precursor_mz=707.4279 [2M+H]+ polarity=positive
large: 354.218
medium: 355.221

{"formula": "C21H27N3O2", "fragments": "354.218 C21H28N3O2+", "instrument": "Bruker timsTOF Pro 2", "collision_energy": "20 eV", "ccs": "267.0"}
